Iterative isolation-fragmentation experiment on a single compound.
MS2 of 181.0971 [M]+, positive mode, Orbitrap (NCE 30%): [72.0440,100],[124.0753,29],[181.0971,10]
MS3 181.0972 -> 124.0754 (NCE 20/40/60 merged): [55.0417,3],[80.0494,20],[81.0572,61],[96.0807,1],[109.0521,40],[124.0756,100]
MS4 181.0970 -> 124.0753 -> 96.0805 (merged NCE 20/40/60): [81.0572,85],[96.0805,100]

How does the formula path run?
C9H13N2O2+ -(C2H3NO)-> C7H10NO+ -(CO)-> C6H10N+
1. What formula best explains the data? C9H13N2O2+
2. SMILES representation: CN(C)C(=O)Oc1ccc[n+](C)c1
3. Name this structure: pyridostigmine
